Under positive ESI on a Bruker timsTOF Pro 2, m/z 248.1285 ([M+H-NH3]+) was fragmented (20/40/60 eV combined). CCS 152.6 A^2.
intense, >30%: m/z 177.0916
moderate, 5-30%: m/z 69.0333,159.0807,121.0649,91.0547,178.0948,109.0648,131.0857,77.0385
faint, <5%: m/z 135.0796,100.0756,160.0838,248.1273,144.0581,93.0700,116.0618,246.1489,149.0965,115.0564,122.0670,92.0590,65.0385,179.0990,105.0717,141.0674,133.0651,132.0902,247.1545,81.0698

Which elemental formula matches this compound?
C14H20N2O3
What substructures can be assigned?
amide, benzene ring
Identify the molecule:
N-(carbamoylmethyl)-N-methyl-4-(3-methylphenoxy)butanamide
Structure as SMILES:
Cc1cccc(OCCCC(=O)N(C)CC(N)=O)c1
